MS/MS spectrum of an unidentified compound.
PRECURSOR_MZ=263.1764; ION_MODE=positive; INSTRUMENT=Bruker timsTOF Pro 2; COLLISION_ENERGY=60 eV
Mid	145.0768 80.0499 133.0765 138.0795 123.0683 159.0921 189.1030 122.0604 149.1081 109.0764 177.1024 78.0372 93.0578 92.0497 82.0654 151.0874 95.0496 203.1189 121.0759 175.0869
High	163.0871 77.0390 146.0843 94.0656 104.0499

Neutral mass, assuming [M+H]+: 263.1764 - 1.0073 = 262.1691 Da.
Candidate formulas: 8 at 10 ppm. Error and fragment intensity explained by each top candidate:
C8H22N8S +1.2 ppm, 19%
C15H22N2O2 +3.8 ppm, 98%
C10H23ClN6 +7.1 ppm, 39%
C8H19FN8O +9.7 ppm, 70%
We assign C15H22N2O2, which fits the MS/MS peaks best (+3.8 ppm; RDBE = 6).
Peak-by-peak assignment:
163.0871 C9H11N2O+, loss of C6H12O
146.0843 C9H10N2+, loss of C6H13O2
104.0499 C7H6N+, loss of C8H17NO2
94.0656 C6H8N+, loss of C9H15NO2
77.0390 C6H5+, loss of C9H18N2O2
Substructures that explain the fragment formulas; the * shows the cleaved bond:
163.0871 *CN(C*)c1cc(CO)cc(C)n1
104.0499 *Cc1cc(*)nc(C)c1
94.0656 *c1cc(*)nc(C)c1
Confirmed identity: [2-(2-cyclopropyl-6-methylmorpholin-4-yl)-6-methylpyridin-4-yl]methanol, C15H22N2O2, N1(c2cc(CO)cc(C)n2)CC(C)OC(C2CC2)C1
Isomers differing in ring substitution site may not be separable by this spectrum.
